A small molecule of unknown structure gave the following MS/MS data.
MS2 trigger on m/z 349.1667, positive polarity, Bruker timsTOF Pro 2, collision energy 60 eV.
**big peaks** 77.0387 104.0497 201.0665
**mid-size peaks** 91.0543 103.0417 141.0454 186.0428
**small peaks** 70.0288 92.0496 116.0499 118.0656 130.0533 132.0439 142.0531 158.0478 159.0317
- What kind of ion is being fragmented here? [M+H]+
- Formula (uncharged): C20H20N4O2
- Predicted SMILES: COc1cn(-c2ccccc2)nc1C(=O)N(Cc1ccccn1)C1CC1
